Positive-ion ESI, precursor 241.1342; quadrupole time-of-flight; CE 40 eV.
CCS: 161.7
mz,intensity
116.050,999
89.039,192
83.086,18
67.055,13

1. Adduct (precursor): [M+H]+
2. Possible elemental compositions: C15H16N2O (+2.8 ppm), C13H21O2P (-4.1 ppm), C9H18F2N2O3 (-6.8 ppm), C10H16F4N2 (+8.2 ppm), C10H22FO3P (-8.9 ppm); 11 CHNOPSFCl formulas within 10 ppm
3. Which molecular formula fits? C15H16N2O
4. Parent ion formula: C15H17N2O+
5. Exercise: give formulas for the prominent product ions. 116.050 C8H6N+; 89.039 C7H5+
6. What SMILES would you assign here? N#Cc1cccc(CNC(=O)CC2C=CCC2)c1
